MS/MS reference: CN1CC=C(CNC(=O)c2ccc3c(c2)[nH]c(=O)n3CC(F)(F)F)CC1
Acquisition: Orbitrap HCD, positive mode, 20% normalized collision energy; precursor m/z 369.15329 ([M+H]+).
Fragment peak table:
INTENSE (>30%): 326.11081 [C15H15F3N3O2+]; 369.15250 [C17H20F3N4O2+]; 243.03755 [C10H6F3N2O2+]; 44.04942 [C2H6N+]
MODERATE (5-30%): 110.09621 [C7H12N+]
